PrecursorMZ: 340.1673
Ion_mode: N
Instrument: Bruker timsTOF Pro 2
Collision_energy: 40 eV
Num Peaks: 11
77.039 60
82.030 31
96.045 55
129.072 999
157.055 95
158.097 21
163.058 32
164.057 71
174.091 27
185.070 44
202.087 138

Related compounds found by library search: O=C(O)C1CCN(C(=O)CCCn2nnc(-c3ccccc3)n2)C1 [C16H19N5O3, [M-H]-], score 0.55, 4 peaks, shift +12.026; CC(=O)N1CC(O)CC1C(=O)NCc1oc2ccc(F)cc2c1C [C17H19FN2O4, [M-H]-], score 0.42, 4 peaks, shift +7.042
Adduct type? [M-H]-
Possible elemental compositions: C19H23N3O3 (+1.9 ppm), C17H28NO4P (-3.0 ppm), C15H27F3NO2P (+4.2 ppm); 41 CHNOPSFCl formulas within 10 ppm
Which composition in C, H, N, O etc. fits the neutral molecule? C19H23N3O3
Structure, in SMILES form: Cc1noc(C2CC2)c1NC(=O)NC(c1ccccc1)C1CCCO1
Record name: 3-(5-cyclopropyl-3-methyl-1,2-oxazol-4-yl)-1-[(oxolan-2-yl)(phenyl)methyl]urea
